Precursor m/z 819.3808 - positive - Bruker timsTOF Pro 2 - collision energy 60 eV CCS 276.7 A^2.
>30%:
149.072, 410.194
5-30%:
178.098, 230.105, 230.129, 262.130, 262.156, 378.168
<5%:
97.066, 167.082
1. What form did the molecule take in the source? [2M+H]+
2. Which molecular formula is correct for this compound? C20H23N7O3
3. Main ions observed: 410.194 C20H24N7O3+, 378.168 C19H20N7O2+, 149.072 C8H9N2O+
4. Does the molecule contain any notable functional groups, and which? amide, methoxy, piperidine, pyrazole
5. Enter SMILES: COC1(c2nc(-c3cnccn3)no2)CCN(C(=O)c2[nH]nc3c2CCCC3)CC1
